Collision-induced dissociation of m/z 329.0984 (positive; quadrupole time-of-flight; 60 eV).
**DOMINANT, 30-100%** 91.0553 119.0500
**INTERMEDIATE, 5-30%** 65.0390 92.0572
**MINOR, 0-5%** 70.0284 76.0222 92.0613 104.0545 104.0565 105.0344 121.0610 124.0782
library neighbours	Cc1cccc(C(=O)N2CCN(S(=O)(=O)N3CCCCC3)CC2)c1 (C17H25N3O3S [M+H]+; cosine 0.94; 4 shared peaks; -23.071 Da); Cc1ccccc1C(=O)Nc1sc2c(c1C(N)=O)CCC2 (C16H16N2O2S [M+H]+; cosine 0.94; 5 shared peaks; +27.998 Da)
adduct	[M+H]+
candidate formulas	C10H16F3N4O3P (-0.3 ppm), C14H20N2O3S2 (-1.3 ppm), C16H15F3O4 (-3.4 ppm), C25H12O (+7.0 ppm); 75 CHNOPSFCl formulas within 10 ppm
formula	C14H20N2O3S2
rdbe	6
smiles	Cc1cccc(C(=O)NCCS(=O)(=O)N2CCSCC2)c1
